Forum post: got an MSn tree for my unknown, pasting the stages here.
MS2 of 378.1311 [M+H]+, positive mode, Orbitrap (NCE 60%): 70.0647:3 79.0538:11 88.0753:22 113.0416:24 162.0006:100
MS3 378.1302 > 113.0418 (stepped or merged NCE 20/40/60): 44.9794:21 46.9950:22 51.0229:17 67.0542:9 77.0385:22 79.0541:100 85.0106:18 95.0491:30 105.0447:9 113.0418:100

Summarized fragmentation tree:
C18H24N3O2S2+ -(C12H15N3O2S)-> C6H9S+
- Candidate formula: C18H23N3O2S2
- Any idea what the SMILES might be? O=C(NCC1(N2CCOCC2)CCSCC1)c1ccc2ncsc2c1
